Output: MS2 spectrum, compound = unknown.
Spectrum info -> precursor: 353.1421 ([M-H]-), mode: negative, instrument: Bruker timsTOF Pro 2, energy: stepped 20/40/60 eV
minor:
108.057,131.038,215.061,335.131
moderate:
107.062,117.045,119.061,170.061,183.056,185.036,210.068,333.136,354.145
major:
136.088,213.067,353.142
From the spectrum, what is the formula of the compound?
C19H19FN4O2
In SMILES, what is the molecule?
C(=O)(CCc1ncc(-c2ccccc2F)o1)N1CCCC1c1ncc[nH]1
Proper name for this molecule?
3-[5-(2-fluorophenyl)-1,3-oxazol-2-yl]-1-[2-(1H-imidazol-2-yl)pyrrolidin-1-yl]propan-1-one
